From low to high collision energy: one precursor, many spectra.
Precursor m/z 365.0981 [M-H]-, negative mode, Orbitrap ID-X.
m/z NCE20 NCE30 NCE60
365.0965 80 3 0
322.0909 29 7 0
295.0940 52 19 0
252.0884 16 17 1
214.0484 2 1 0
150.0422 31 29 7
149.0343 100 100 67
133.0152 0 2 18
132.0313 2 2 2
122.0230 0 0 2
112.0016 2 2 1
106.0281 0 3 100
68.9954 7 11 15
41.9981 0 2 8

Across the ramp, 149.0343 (C5H3N5O-) is the base peak at the low end and 106.0281 (C4H2N4-) at the high end.
{"fragments": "322.0909 C14H11F3N5O-, 295.0940 C14H11N6O2-, 252.0884 C13H10N5O-, 150.0422 C5H4N5O-, 149.0343 C5H3N5O-, 133.0152 C5HN4O-, 106.0281 C4H2N4-, 68.9954 CF3-", "formula": "C15H13F3N6O2", "smiles": "Nc1nc(OCc2ccc(CNC(=O)C(F)(F)F)cc2)c2[nH]cnc2n1"}
